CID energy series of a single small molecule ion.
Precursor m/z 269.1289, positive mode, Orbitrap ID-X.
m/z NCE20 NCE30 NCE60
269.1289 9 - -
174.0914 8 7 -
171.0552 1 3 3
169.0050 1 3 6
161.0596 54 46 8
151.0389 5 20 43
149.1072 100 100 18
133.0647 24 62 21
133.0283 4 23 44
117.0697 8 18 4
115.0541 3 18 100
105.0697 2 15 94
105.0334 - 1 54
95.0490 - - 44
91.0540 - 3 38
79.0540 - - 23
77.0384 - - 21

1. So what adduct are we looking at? [M+H]+
2. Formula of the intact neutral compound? C16H16N2O2
3. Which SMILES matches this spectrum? CN(C(=O)c1ccccc1OC1CC1)c1ccccn1
